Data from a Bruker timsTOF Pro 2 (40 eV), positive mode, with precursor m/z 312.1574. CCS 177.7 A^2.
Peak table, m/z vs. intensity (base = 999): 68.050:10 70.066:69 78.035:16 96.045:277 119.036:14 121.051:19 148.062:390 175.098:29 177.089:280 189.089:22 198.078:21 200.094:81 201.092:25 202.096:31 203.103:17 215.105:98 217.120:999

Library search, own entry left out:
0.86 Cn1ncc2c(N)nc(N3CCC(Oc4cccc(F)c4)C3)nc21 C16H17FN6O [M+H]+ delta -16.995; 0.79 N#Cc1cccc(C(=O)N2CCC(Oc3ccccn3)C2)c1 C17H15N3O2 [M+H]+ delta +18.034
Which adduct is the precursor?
[M+H]+
From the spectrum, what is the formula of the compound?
C15H17N7O
What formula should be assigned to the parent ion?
C15H18N7O+
Q: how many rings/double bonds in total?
11
Can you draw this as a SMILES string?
n1c(N2CCC(Oc3cccnc3)C2)nc2c(cnn2C)c1N
